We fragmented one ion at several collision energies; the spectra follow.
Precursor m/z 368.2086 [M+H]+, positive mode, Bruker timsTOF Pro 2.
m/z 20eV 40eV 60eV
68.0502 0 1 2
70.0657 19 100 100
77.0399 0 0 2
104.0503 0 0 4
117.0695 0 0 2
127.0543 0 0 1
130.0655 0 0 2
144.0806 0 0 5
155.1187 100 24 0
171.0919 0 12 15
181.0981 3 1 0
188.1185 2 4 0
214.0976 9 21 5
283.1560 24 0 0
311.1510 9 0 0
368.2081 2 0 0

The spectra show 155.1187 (C8H15N2O+) as the strongest signal at low energy, with 70.0657 (C4H8N+) taking its place at high energy.
Q: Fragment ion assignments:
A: 283.1560 C16H19N4O+, 214.0976 C12H12N3O+, 171.0919 C11H11N2+, 155.1187 C8H15N2O+, 70.0657 C4H8N+
Q: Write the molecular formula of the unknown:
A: C20H25N5O2
Q: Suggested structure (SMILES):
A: O=C(NC1CC1)C1CCCN1C(=O)NCCc1cnn(-c2ccccc2)c1
